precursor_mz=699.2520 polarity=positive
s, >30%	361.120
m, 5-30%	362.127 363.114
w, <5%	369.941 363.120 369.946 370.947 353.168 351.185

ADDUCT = [2M+Na]+
FORMULA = C16H22N2O4S
FRAGMENTS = 361.120 C16H22N2NaO4S+
INSTRUMENT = Bruker timsTOF Pro 2
COLLISION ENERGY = 20/40/60 eV combined
